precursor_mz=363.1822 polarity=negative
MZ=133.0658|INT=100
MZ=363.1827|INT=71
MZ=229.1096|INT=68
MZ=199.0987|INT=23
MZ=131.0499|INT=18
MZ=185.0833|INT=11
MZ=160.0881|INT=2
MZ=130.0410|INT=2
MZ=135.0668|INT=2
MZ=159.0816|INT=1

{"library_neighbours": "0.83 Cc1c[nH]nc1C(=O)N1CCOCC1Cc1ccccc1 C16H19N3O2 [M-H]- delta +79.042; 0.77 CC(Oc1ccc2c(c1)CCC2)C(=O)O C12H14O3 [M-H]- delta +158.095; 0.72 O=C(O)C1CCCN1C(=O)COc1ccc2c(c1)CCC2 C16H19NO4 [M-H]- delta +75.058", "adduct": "[M-H]-", "neutral_mass": "364.1899", "candidate_formulas": "C21H24N4O2 (-1.2 ppm), C10H26F2N6O6 (+3.5 ppm), C17H32O6S (-6.8 ppm), C17H30ClFN2O3 (-9.4 ppm); 48 CHNOPSFCl formulas within 10 ppm", "formula": "C21H24N4O2", "fragments": "229.1096 C12H13N4O-; 199.0987 C11H11N4-; 133.0658 C9H9O-", "smiles": "Cc1cc(C)n2nc(C)c(C(=O)NCCOc3ccc4c(c3)CCC4)c2n1", "instrument": "Bruker timsTOF Pro 2", "collision_energy": "stepped 20/40/60 eV", "ccs": "184.8"}
